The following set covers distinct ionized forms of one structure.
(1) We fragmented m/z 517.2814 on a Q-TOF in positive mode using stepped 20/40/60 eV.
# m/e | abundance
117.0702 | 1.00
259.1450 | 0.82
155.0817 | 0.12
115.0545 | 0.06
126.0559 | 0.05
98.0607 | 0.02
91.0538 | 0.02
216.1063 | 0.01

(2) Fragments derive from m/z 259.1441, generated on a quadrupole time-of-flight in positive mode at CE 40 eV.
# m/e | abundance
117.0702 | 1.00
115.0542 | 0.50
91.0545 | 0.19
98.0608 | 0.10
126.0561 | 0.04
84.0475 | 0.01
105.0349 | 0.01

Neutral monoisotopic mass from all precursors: 258.1371 from 517.2814 as [2M+H]+; 258.1368 from 259.1441 as [M+H]+.
Formula	C15H18N2O2
Fragments	from the [M+H]+ precursor, 126.0561 C6H8NO2+, 117.0702 C9H9+, 115.0542 C9H7+, 98.0608 C5H8NO+, 91.0545 C7H7+
Name	1-methyl-5-oxo-N-(3-phenylprop-2-en-1-yl)pyrrolidine-3-carboxamide
Smiles	CN1CC(C(=O)NCC=Cc2ccccc2)CC1=O
